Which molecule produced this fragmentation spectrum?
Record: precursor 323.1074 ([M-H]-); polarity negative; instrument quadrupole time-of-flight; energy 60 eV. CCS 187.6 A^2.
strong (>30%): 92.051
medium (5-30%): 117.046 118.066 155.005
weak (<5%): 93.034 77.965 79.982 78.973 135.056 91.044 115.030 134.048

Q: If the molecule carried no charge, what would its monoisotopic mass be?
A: 324.1144
Q: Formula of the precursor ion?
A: C15H19N2O4S-
Q: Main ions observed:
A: 155.005 C6H5NO2S-, 118.066 C8H8N-, 93.034 C6H5O-, 92.051 C6H6N-, 79.982 H2NO2S-, 77.965 NO2S-
Q: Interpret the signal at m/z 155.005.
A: C6H5NO2S-
Q: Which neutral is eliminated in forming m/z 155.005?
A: C9H14NO2
Q: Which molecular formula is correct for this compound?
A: C15H20N2O4S
Q: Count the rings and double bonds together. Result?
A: 7
Q: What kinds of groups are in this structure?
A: amide; sulfonamide; benzene ring
Q: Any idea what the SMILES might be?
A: CC1(NC(=O)c2ccc(S(N)(=O)=O)cc2)CCOC1C1CC1
